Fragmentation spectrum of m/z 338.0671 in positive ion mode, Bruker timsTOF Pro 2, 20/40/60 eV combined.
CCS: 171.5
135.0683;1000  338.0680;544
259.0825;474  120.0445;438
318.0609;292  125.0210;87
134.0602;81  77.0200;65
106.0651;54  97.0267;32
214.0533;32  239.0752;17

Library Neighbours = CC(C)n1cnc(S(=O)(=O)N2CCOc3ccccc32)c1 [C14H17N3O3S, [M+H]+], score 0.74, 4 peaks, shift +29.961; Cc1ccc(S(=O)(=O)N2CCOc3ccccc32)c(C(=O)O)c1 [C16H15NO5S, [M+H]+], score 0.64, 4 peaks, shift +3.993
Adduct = [M+H]+
Candidate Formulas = C13H14F3NO4S (+0.8 ppm), C16H11ClF3N3 (+1.4 ppm), C13H13Cl2N7 (-3.3 ppm), C8H10ClF2N9O2 (-4.7 ppm); 93 CHNOPSFCl formulas within 10 ppm
Formula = C13H14F3NO4S
Groups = amide, sulfone, benzene ring, trifluoromethyl
Smiles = CS(=O)(=O)c1ccc2c(c1)N(C(=O)CCC(F)(F)F)CCO2
